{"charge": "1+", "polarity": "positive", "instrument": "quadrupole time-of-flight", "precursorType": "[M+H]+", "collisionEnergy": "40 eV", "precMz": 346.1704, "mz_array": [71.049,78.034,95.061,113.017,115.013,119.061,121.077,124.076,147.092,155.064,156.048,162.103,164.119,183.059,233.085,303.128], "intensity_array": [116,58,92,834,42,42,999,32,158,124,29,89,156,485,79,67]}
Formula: C17H23N5OS
Smiles: CC(C)C(=O)Nc1nc(CN2CCN(c3ccccn3)CC2)cs1
